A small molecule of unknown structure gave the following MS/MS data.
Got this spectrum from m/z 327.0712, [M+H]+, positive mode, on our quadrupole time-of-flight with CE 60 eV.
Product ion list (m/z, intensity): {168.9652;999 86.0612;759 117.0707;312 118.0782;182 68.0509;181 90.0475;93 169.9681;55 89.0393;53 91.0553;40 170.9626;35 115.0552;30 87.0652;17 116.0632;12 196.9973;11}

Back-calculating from [M+H]+, 327.0712 - 1.0073 yields a neutral mass of 326.0639 Da.
Allowing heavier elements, C14H19BrN2O2 fits at +2.9 ppm (RDBE 6).
Annotated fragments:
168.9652 C7H6Br+, loss of C7H14N2O2
118.0782 C9H10+, loss of C5H10BrN2O2
117.0707 C9H9+, loss of C5H11BrN2O2
90.0475 C7H6+, loss of C7H14BrN2O2
89.0393 C7H5+, loss of C7H15BrN2O2
86.0612 C4H8NO+, loss of C10H12BrNO
68.0509 C4H6N+, loss of C10H14BrNO2
Cleavage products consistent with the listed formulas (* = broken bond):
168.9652 *Cc1ccc(Br)cc1
118.0782 *c1ccc(CC(*)C)cc1
117.0707 *c1ccc(CC(*)C)cc1
90.0475 *Cc1ccc(*)cc1
We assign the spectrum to N-[1-(4-bromophenyl)propan-2-yl]-4-hydroxypyrrolidine-2-carboxamide, formula C14H19BrN2O2, SMILES CC(Cc1ccc(Br)cc1)NC(=O)C1CC(O)CN1.
